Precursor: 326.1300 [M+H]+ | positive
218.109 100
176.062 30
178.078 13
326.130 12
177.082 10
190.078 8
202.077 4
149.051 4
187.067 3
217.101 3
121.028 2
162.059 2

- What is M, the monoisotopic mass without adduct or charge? 325.1227
- Formula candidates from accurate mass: C18H16FN3O2 (+0.2 ppm), C15H17F2N3O3 (-3.3 ppm), C7H19ClF3N7O2 (-4.2 ppm); 25 CHNOPSFCl formulas within 5 ppm
- Anyone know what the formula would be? C18H16FN3O2
- Structure, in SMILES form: CN(CC1COc2ccccc2O1)c1ncnc2ccc(F)cc12
- MS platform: Orbitrap ID-X
- Which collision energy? NCE 45%
